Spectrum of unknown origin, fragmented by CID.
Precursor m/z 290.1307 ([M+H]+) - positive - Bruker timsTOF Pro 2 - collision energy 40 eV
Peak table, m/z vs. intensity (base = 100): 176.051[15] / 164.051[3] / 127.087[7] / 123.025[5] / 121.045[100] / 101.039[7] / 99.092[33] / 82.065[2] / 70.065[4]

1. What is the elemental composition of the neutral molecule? C15H16FN3O2
2. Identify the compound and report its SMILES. N1(Cc2ncc(-c3cccc(F)c3)o2)CCNC(=O)C1C
